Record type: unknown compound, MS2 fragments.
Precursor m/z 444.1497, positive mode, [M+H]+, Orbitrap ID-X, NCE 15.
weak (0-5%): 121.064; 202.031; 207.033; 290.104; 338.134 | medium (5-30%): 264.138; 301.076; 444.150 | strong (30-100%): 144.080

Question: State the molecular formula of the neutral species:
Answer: C24H21N5O2S
Question: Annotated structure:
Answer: COc1cccc(CSc2nc3nccnc3c(=O)n2CCc2c[nH]c3ccccc23)c1
Question: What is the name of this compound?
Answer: 3-[2-(1H-INDOL-3-YL)ETHYL]-2-[(3-METHOXYBENZYL)SULFANYL]-4(3H)-PTERIDINONE
